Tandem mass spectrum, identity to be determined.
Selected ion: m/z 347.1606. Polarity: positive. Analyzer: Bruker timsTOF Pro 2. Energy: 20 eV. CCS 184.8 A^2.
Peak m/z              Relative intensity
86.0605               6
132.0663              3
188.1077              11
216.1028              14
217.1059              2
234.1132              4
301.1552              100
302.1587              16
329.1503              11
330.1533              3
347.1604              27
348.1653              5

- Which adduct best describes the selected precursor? [M+H]+
- Elemental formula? C18H22N2O5
- Annotated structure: Cc1ccc(N2CCC(C(=O)N3CCOCC3C(=O)O)C2=O)cc1C
